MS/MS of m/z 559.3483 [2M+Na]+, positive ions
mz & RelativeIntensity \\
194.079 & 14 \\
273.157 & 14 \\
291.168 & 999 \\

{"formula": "C14H24N2O3", "groups": "amide; alcohol", "smiles": "CN(CC1(O)CCC1)C(=O)CCCNC(=O)C1CC1", "instrument": "Bruker timsTOF Pro 2", "collision_energy": "stepped 20/40/60 eV", "ccs": "227.6"}
